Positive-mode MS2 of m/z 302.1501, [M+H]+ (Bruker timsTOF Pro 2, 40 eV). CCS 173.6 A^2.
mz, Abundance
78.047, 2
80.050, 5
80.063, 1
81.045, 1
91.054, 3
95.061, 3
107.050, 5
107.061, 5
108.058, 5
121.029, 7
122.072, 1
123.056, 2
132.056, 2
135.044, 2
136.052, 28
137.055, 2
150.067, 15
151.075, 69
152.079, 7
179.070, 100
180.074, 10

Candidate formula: C16H19N3O3. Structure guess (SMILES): c12cn[nH]c1CCN(C(=O)c1cc(OC)c(OC)cc1C)C2.
